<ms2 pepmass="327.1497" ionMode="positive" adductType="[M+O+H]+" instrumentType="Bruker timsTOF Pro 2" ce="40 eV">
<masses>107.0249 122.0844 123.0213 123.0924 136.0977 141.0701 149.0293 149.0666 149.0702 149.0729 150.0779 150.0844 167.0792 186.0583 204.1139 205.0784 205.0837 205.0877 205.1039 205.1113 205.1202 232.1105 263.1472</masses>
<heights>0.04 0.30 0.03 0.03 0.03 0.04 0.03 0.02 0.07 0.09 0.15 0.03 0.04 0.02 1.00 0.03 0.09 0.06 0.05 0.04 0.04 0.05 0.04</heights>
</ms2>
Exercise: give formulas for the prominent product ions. 204.1139 C11H14N3O+; 150.0779 C8H10N2O+; 122.0844 C7H10N2+. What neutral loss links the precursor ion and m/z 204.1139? C3H9NO2S. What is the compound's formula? C14H22N4O2S. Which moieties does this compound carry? amide; thioether; imidazole. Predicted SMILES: C(CC(NC(=O)c1cnc2n1CCCC2)C(=O)NC)SC.
